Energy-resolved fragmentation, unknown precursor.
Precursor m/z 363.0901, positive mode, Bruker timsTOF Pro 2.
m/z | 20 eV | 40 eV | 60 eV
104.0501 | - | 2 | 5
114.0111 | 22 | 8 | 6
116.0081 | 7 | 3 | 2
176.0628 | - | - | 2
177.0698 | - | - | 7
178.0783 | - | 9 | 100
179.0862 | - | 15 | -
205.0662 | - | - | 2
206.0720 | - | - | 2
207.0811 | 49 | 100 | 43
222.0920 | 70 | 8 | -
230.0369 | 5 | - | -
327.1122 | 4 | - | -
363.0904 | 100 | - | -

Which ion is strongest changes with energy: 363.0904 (C21H16ClN2O2+) at the low end, 178.0783 (C14H10+) at the high end.
Which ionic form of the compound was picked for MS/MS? [M+H]+
Formula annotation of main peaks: 222.0920 C15H12NO+; 207.0811 C15H11O+; 179.0862 C14H11+; 178.0783 C14H10+; 114.0111 C5H5ClN+
What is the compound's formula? C21H15ClN2O2
Structure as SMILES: c1cccc2cc(C(NC(=O)c3ccncc3Cl)c3ccccc3)oc12
Compound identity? N-[(1-benzofuran-2-yl)(phenyl)methyl]-3-chloropyridine-4-carboxamide
